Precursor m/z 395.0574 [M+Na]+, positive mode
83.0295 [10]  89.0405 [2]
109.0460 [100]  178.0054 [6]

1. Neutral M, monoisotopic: 372.0677
2. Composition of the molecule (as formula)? C19H14ClFN2O3
3. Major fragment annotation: 109.0460 C7H6F+
4. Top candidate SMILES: c1c(C)n(-c2ccc(Cl)cc2)nc(C(=O)OCc2ccccc2F)c1=O
5. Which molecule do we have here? (2-fluorophenyl)methyl 1-(4-chlorophenyl)-6-methyl-4-oxo-1,4-dihydropyridazine-3-carboxylate
6. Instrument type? Bruker timsTOF Pro 2
7. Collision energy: 60 eV
8. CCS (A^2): 196.6
